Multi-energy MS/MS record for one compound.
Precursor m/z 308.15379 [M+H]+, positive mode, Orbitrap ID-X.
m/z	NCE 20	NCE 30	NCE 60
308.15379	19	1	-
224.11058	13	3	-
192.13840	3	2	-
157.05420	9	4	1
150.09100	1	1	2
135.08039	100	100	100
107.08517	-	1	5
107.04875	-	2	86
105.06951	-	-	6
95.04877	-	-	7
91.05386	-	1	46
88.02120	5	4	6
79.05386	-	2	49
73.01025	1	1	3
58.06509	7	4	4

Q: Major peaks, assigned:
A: 224.11058 C12H18NOS+; 135.08039 C9H11O+; 107.04875 C7H7O+; 91.05386 C7H7+; 79.05386 C6H7+
Q: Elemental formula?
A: C14H21N5OS
Q: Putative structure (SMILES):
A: CCOc1cccc(CNCCCSc2nnnn2C)c1
